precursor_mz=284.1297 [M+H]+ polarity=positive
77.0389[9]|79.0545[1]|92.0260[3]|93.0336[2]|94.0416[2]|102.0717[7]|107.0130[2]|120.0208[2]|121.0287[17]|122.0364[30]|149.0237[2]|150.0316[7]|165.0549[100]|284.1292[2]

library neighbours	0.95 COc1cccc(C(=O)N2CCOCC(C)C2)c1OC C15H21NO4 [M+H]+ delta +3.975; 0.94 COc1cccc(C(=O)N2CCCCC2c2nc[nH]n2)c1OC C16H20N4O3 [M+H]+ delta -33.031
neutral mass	283.1220
formula	C14H18FNO4
precursor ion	C14H19FNO4+
fragments	165.0549 C9H9O3+; 150.0316 C8H6O3+; 122.0364 C7H6O2+; 121.0287 C7H5O2+; 102.0717 C5H9FN+; 92.0260 C6H4O+; 77.0389 C6H5+
diagnostic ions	77.0389 = phenyl
groups	amide, alcohol, methoxy, benzene ring, pyrrolidine
smiles	COc1cccc(C(=O)N2CC(F)CC2CO)c1OC
instrument	Bruker timsTOF Pro 2
collision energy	stepped 20/40/60 eV
ccs	160.9
